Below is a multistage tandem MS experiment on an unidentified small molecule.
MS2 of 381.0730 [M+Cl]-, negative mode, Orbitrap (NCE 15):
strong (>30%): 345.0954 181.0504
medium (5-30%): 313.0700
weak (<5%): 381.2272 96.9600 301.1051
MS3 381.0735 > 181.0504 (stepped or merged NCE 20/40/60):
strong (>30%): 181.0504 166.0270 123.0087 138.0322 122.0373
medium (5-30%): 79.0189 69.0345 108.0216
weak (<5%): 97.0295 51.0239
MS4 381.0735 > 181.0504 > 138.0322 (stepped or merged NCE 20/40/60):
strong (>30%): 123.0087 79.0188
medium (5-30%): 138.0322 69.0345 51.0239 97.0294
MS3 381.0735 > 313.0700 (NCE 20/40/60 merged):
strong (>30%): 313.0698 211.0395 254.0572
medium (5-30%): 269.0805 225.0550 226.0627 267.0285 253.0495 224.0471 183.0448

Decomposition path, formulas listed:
C18H18ClO7- -(C9H9ClO3)-> C9H9O4- -(C2H3O)-> C7H6O3-
C18H18ClO7- -(CH5ClO)-> C17H13O6-
Question: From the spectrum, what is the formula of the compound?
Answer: C18H18O7
Question: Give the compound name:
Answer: Monomethylsulochrin
Question: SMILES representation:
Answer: c1(OC)cc(C)cc(O)c1C(=O)c1c(OC)cc(O)cc1C(=O)OC
